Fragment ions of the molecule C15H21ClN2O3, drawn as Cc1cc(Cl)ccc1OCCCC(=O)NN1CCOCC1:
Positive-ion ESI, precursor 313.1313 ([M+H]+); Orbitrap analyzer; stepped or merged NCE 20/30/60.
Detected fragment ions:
Peak m/z	intensity
56.0493	1.00
69.0333	0.10
86.0599	0.91
98.0599	0.03
103.0864	0.18
143.0815	0.03
155.0257	0.06
171.1128	0.70
193.0415	0.06
211.0522	0.19
313.1315	0.32
